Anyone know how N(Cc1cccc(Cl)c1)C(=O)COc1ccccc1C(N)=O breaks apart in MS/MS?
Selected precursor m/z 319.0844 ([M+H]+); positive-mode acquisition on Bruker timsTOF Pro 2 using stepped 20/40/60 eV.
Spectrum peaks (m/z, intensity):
DOMINANT [over 30%]: [125.0155]
INTERMEDIATE [5 to 30%]: [89.0388]
MINOR [up to 5%]: [99.0000; 302.0576]
